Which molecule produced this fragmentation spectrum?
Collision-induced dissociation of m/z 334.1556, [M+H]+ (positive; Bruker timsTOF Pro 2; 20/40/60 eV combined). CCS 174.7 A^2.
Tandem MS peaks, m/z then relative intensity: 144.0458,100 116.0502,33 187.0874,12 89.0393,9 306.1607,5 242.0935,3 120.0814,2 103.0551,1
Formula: C20H19N3O2
Groups: amide; lactam; nitrile; benzene ring; piperazine
Smiles: C(C#N)c1cccc(C(=O)N2CCNC(=O)C2c2ccccc2C)c1
Name: 2-{3-[2-(2-methylphenyl)-3-oxopiperazine-1-carbonyl]phenyl}acetonitrile
